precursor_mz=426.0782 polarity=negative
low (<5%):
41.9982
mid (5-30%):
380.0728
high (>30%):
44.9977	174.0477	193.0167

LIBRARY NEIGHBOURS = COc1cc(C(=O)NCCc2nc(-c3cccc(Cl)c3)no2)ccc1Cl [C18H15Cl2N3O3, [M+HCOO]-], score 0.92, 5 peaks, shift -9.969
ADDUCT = [M+HCOO]-
CANDIDATE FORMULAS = C16H14ClF2N5O2 (-1.1 ppm), C10H22Cl2FN5O3S (-1.2 ppm), C13H23ClF3NO2S2 (-2.9 ppm), C15H21ClFNO5S (-3.4 ppm); 74 CHNOPSFCl formulas within 5 ppm
FORMULA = C16H14ClF2N5O2
FRAGMENTS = 380.0728 C16H13ClF2N5O2-
SMILES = Cn1cc(C(=O)NCCc2nc(-c3ccc(Cl)cc3)no2)c(C(F)F)n1
INSTRUMENT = Orbitrap ID-X
COLLISION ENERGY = NCE 20
